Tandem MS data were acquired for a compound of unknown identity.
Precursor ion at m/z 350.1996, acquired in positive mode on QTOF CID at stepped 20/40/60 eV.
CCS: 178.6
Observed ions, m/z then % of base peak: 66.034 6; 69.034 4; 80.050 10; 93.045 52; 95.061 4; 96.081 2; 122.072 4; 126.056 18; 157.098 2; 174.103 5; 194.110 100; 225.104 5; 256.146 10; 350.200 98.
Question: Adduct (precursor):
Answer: [M+H]+
Question: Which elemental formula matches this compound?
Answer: C17H24FN5O2
Question: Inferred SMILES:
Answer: CNC(=O)C1(C(=O)N(C)CC2CC(F)CN2Cc2cncnc2)CC1
